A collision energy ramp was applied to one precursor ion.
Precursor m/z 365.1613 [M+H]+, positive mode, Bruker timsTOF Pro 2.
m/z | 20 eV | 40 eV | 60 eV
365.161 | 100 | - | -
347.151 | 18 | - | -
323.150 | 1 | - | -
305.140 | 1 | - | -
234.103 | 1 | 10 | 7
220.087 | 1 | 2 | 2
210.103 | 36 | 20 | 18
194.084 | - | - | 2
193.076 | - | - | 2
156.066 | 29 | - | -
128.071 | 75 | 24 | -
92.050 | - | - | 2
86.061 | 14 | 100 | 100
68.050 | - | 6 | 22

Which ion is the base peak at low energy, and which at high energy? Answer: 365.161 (C20H21N4O3+) and 86.061 (C4H8NO+), respectively.
fragments: 347.151 C20H19N4O2+; 210.103 C13H12N3+; 156.066 C7H10NO3+; 128.071 C6H10NO2+; 86.061 C4H8NO+; 68.050 C4H6N+
formula: C20H20N4O3
smiles: CC(=O)N1CC(O)CC1C(=O)Nc1ccccc1-c1nc2ccccc2[nH]1
